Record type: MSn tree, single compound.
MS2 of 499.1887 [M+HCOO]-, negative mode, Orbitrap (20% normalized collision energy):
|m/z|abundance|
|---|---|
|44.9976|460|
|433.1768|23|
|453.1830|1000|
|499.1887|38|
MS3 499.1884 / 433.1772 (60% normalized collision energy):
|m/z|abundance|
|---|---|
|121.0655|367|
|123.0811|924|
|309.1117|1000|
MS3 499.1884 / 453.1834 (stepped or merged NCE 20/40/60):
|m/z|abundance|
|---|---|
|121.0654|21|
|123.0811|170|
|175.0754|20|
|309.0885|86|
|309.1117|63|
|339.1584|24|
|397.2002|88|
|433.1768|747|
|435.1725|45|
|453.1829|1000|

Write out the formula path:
C25H33ClFO7-, minus CH3FO2 gives C24H30ClO5-
C25H33ClFO7-, minus CH2O2 gives C24H31ClFO5-
Deduce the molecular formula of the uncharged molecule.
C24H32ClFO5
Give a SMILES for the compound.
C1(O)CC2(C)C(CC3OC(C)(C)OC32C(=O)CCl)C2CCC3=CC(=O)CCC3(C)C12F
Name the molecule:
halcinonide
